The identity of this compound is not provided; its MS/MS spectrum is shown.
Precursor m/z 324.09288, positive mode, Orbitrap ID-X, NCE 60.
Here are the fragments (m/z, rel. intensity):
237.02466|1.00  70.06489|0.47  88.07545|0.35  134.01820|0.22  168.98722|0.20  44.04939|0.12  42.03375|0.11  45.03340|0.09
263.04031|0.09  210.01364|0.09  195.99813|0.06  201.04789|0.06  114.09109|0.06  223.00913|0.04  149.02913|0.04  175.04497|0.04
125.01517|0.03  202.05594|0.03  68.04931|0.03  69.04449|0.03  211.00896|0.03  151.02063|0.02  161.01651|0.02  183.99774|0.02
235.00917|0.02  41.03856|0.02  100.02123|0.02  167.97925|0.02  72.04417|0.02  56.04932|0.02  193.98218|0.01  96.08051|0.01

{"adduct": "[M+H]+", "formula": "C15H18ClN3OS", "smiles": "OCCN1CCN(c2nc(-c3ccc(Cl)cc3)cs2)CC1"}
